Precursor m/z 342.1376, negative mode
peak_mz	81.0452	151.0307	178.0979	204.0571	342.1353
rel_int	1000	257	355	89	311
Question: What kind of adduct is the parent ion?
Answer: [M-H]-
Question: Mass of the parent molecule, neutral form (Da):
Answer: 343.1445
Question: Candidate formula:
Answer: C17H18FN5O2
Question: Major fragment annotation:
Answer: 178.0979 C9H12N3O-; 81.0452 C4H5N2-
Question: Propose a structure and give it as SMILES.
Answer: Cn1cc(C(=O)NC2CCN(c3nc4c(F)cccc4o3)CC2)cn1
Question: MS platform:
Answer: Orbitrap ID-X
Question: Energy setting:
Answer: 30% (normalized)
